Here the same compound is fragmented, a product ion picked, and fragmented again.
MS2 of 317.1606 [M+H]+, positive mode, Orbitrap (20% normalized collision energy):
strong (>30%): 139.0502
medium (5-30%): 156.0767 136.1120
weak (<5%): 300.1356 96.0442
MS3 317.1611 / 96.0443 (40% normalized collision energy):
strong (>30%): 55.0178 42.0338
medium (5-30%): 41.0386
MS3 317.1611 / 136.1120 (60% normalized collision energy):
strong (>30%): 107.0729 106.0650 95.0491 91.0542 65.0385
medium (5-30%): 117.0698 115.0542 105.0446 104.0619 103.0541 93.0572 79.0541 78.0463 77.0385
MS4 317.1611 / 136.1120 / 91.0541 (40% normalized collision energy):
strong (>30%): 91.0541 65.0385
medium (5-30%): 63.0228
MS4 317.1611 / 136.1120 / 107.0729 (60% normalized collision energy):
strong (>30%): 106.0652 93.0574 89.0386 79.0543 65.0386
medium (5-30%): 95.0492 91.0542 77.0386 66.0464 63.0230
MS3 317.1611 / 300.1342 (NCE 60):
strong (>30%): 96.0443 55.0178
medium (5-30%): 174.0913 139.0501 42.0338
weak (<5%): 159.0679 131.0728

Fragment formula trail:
C16H21N4O3+, minus C7H7N3O3 gives C9H14N+, minus C2H7N gives C7H7+
C16H21N4O3+, minus C7H7N3O3 gives C9H14N+, minus C2H5 gives C7H9N+
C16H21N4O3+, minus H3N gives C16H18N3O3+
{"formula": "C16H20N4O3", "smiles": "CCc1ccc(NC(=O)NCc2cn(C)c(=O)[nH]c2=O)cc1C"}
